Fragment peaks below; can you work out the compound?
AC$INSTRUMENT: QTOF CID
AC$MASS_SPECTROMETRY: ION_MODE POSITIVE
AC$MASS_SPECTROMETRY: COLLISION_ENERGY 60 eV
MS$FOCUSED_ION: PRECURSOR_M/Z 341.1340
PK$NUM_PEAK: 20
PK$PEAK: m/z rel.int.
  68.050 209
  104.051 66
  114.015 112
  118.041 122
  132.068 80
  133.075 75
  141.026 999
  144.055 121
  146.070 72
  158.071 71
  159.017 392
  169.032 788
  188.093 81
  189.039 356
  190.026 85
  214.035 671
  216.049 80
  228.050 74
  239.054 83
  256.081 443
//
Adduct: [M+H]+. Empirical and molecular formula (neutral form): C14H15F3N6O. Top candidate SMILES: O=C(NC1CC1)C1CCCN1c1ccc2nnc(C(F)(F)F)n2n1.
